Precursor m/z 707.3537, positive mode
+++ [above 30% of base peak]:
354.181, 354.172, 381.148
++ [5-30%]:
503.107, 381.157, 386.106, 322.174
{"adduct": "[2M+H]+", "neutral_mass": "353.1739", "formula": "C20H23N3O3", "precursor_ion": "C40H47N6O6+", "fragments": "354.181 C20H24N3O3+", "instrument": "Bruker timsTOF Pro 2", "collision_energy": "20 eV", "ccs": "245.2"}
